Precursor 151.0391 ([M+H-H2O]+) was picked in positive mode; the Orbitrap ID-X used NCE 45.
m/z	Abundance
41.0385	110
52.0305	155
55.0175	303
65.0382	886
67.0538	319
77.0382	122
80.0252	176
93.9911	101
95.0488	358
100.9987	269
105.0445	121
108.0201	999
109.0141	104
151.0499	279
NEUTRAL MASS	168.0423
FORMULA	C8H8O4
PRECURSOR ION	C8H7O3+
FRAGMENTS	108.0201 C6H4O2+; 95.0488 C6H7O+; 65.0382 C5H5+
DIAGNOSTIC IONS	77.0382 = phenyl
CLASS	Benzenoids / Phenols
NAME	3,4-Dihydroxy-5-methoxybenzaldehyde
SMILES	COc1cc(C=O)cc(O)c1O
REPORTED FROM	Pluchea indica
